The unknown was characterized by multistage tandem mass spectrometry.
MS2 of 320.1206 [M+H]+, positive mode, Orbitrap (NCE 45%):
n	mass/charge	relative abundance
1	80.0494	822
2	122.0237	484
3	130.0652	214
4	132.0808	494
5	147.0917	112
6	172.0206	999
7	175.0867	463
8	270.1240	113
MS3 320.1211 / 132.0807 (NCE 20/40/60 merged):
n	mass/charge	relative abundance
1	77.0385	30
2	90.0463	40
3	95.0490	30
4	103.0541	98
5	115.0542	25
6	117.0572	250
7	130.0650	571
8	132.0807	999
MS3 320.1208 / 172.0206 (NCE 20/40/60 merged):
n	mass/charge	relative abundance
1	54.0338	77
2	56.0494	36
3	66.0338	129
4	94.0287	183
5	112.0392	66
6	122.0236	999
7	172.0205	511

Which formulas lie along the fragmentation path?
C16H16F2N3O2+, minus C7H6F2N2O2 gives C9H10N+
C16H16F2N3O2+, minus C9H12N2 gives C7H4F2NO2+
Formula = C16H15F2N3O2
Smiles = O=C(c1ccc(OC(F)F)nc1)N1CCCC1c1ccncc1
